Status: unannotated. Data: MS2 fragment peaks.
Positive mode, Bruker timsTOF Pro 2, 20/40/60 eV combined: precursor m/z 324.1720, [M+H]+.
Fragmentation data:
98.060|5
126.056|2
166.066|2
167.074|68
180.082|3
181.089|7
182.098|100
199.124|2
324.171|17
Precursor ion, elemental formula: C19H22N3O2+
Peak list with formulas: 182.098 C13H12N+, 181.089 C13H11N+, 180.082 C13H10N+, 167.074 C12H9N+, 98.060 C5H8NO+
Q: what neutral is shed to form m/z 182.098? C6H10N2O2
Formula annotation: C19H21N3O2
Unsaturation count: 11
Which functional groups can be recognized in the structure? amide, lactam, benzene ring, pyridine
Molecular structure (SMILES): Cc1cccc(C(NC(=O)CN2CCCC2=O)c2ccccn2)c1
State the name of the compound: N-[(3-methylphenyl)(pyridin-2-yl)methyl]-2-(2-oxopyrrolidin-1-yl)acetamide
